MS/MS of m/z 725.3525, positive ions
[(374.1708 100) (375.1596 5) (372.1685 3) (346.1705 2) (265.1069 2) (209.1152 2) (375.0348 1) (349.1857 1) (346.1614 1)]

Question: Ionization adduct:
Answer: [2M+Na]+
Question: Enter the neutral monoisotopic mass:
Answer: 351.1808
Question: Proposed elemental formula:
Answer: C18H21N7O
Question: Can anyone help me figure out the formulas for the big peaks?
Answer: 374.1708 C18H21N7NaO+
Question: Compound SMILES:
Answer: Cc1nc2c(C(=O)N3CCCC3Cn3cc(C4CC4)nn3)ccnc2[nH]1
Question: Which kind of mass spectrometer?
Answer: Bruker timsTOF Pro 2
Question: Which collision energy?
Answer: 40 eV
